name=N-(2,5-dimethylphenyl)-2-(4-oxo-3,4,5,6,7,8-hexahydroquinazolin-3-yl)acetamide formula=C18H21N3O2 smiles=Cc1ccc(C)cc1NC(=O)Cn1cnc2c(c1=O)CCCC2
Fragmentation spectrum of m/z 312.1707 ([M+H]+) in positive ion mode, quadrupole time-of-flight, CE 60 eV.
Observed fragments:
77.039:29[C6H5+] 79.054:27 91.054:26[C7H7+] 95.061:54[C5H7N2+] 96.081:27 105.070:24[C8H9+] 107.086:15[C8H11+] 118.066:22[C8H8N+] 119.073:25[C8H9N+] 123.056:22[C6H7N2O+] 123.092:11[C7H11N2+] 124.076:23 134.097:39[C9H12N+] 135.094:14 147.069:13[C9H9NO+] 151.087:100[C8H11N2O+]
